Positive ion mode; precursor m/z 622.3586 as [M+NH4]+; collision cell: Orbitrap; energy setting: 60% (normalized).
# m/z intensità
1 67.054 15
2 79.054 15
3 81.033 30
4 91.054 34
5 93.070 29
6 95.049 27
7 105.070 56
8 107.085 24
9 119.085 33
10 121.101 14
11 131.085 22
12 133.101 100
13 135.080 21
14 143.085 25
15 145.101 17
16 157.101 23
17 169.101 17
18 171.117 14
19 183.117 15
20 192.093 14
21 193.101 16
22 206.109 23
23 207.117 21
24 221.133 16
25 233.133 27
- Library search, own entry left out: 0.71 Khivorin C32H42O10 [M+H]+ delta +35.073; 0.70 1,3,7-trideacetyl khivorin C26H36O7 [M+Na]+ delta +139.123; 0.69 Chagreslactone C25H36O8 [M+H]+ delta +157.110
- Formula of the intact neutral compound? C33H48O10
- Major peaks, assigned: 133.101 C10H13+; 119.085 C9H11+; 107.085 C8H11+; 105.070 C8H9+; 95.049 C6H7O+; 93.070 C7H9+; 91.054 C7H7+; 81.033 C5H5O+
- Biosynthetic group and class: Terpenoids > Diterpenoids
- Structure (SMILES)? C=C1C(OC(C)=O)CCC2(C)C(OC(C)=O)C(OC(C)=O)C3=C(C)CC(OC(=O)C(C)CC)C(C(OC(C)=O)C12)C3(C)C
- Which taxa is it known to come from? Taxus wallichiana
